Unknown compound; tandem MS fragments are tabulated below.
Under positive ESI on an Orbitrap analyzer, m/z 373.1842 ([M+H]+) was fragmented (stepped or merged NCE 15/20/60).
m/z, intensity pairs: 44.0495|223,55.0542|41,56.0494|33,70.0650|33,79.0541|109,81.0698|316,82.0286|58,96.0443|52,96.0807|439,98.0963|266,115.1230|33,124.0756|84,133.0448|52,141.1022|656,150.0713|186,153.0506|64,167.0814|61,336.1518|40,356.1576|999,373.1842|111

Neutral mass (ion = [M+H]+): 373.1842 - 1.0073 = 372.1769 Da.
Note: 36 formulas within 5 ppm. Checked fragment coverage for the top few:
C15H20N10O2 -0.4 ppm, 93%
C17H23F3N4O2 -1.0 ppm, 99%
C20H22F2N4O +2.0 ppm, 96%
C18H27F2N2O2P -2.4 ppm, 98%
Best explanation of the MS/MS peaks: C17H23F3N4O2 (-1.0 ppm, RDBE 7).
What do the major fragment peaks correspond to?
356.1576 C17H21F3N3O2+, loss of ammonia (H3N)
141.1022 C7H13N2O+, loss of C10H11F3N2O
98.0963 C6H12N+, loss of C11H12F3N3O2
96.0807 C6H10N+, loss of C11H14F3N3O2
81.0698 C6H9+, loss of C11H15F3N4O2
Formula C17H23F3N4O2 - structure NC(=O)NCC1CCCN(C(=O)NCCc2ccccc2C(F)(F)F)C1.
